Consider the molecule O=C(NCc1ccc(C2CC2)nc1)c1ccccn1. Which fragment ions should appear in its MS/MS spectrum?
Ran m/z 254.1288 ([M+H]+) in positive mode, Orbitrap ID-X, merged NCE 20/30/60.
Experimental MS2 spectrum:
strong (>30%): 132.0804 [C9H10N+] 175.0866 [C10H11N2O+] 254.1289 [C15H16N3O+]
medium (5-30%): 80.0491 [C5H6N+] 117.0570 [C8H7N+] 131.0727 [C9H9N+] 133.0884 [C9H11N+]
weak (<5%): 79.0539 96.0440 105.0696 106.0648 [C7H8N+] 110.0596 120.0441 [C7H6NO+]
